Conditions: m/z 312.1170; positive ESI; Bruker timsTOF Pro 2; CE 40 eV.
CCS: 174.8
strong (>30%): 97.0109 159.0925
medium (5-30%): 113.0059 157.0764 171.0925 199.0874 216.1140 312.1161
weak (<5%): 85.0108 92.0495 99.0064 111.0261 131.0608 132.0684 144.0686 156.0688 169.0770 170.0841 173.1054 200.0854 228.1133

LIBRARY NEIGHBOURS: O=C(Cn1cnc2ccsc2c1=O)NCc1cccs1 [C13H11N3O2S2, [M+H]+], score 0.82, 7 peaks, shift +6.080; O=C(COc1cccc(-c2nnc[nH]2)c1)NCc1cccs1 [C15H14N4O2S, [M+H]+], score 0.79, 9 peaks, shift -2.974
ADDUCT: [M+H]+
NEUTRAL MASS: 311.1092
FORMULA: C17H17N3OS
PRECURSOR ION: C17H18N3OS+
SMILES: O=C(Cn1c(C2CC2)nc2ccccc21)NCc1ccsc1
